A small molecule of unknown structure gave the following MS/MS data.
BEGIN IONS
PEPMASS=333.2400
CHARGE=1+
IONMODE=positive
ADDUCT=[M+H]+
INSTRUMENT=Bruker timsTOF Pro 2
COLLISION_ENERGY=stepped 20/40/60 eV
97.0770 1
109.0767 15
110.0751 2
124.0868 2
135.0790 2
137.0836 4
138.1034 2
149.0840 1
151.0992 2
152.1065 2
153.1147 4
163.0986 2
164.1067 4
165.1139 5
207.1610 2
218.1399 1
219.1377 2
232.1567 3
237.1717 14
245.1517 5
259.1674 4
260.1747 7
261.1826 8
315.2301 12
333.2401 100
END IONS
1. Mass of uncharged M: 332.2325
2. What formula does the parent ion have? C17H29N6O+
3. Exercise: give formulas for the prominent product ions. 315.2301 C17H27N6+, 261.1826 C13H21N6+, 237.1717 C12H21N4O+, 165.1139 C8H13N4+, 109.0767 C6H9N2+
4. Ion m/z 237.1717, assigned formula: C12H21N4O+
5. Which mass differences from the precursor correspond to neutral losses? H2O (water) to 315.2301
6. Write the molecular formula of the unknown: C17H28N6O
7. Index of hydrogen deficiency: 7
8. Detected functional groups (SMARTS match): morpholine; pyrazole
9. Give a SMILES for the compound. Cc1cc(C)n(Cc2nnc(N3CC(C)(C)OC(C)(C)C3)n2C)n1
10. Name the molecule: 4-{5-[(3,5-dimethyl-1H-pyrazol-1-yl)methyl]-4-methyl-4H-1,2,4-triazol-3-yl}-2,2,6,6-tetramethylmorpholine
